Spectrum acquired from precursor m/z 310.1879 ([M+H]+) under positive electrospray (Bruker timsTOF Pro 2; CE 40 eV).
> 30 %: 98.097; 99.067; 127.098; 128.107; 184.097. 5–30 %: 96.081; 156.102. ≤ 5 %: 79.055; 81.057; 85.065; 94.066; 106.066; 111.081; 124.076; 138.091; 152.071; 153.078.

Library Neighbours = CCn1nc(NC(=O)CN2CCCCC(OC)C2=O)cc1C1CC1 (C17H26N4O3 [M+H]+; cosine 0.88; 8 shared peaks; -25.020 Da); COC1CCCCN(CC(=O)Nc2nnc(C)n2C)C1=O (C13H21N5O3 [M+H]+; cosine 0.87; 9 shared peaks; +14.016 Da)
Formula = C14H23N5O3
Fragments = 184.097 C9H14NO3+, 128.107 C7H14NO+, 127.098 C5H11N4+
Smiles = CCn1nc(C)nc1NC(=O)CN1CCCCC(OC)C1=O
Name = N-(1-ethyl-3-methyl-1H-1,2,4-triazol-5-yl)-2-(3-methoxy-2-oxoazepan-1-yl)acetamide
